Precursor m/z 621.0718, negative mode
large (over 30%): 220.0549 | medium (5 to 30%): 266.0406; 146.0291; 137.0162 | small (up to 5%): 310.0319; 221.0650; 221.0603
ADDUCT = [2M-H]-
NEUTRAL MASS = 311.0398
FORMULA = C12H13N3O3S2
GROUPS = carboxylic acid; amide; thioether; imidazole; thiazole
SMILES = O=C(Cc1cn2ccsc2n1)NC1(C(=O)O)CCSC1
NAME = 3-(2-{imidazo[2,1-b][1,3]thiazol-6-yl}acetamido)thiolane-3-carboxylic acid
INSTRUMENT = Bruker timsTOF Pro 2
COLLISION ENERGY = 60 eV
CCS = 226.8
